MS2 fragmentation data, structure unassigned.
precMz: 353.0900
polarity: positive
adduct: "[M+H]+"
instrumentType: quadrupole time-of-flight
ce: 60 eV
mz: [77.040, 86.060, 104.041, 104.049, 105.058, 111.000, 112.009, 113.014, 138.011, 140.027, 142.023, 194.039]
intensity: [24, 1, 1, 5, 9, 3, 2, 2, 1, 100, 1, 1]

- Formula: C16H17ClN2O5
- Candidate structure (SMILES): C1(C(=O)O)CN(C(=O)C2CC(=O)N(c3ccccc3Cl)C2)CCO1
